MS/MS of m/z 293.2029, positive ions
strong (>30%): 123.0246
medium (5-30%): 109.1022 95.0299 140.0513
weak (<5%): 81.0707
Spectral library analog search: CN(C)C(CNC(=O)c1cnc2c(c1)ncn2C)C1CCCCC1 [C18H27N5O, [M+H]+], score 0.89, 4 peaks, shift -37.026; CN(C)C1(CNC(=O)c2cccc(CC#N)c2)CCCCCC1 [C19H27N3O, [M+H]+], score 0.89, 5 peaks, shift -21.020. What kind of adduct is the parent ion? [M+H]+. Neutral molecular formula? C17H25FN2O. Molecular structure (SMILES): CN(C)C1(CNC(=O)c2ccc(F)cc2)CCCCCC1. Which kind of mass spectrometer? Bruker timsTOF Pro 2. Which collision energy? 40 eV. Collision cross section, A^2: 170.2.
